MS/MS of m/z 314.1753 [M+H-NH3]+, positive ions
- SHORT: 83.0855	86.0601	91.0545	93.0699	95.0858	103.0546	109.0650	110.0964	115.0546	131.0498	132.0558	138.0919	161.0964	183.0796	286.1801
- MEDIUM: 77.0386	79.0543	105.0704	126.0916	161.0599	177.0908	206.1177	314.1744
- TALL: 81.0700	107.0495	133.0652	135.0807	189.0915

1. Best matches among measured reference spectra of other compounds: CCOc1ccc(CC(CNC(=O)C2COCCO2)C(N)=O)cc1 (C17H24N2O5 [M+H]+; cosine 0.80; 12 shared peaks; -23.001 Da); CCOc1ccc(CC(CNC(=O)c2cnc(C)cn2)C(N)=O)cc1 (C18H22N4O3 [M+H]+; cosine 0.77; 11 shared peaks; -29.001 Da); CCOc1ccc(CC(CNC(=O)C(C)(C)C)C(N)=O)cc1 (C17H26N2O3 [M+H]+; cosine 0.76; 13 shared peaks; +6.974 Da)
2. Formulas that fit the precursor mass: C19H26N2O3 (+0.7 ppm), C19H29ClF2 (+6.0 ppm), C13H28F2N2O5 (-6.2 ppm), C19H26F4 (-7.5 ppm), C16H30N2O3S (-9.5 ppm); 25 CHNOPSFCl formulas within 10 ppm
3. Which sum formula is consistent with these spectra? C19H26N2O3
4. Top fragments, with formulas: 189.0915 C12H13O2+, 135.0807 C9H11O+, 107.0495 C7H7O+
5. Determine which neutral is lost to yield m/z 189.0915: C7H11NO
6. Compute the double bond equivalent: 8
7. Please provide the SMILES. c1cc(CC(CNC(=O)C2CC=CCC2)C(N)=O)ccc1OCC
8. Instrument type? Bruker timsTOF Pro 2
9. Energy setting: stepped 20/40/60 eV
10. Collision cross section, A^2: 175.2
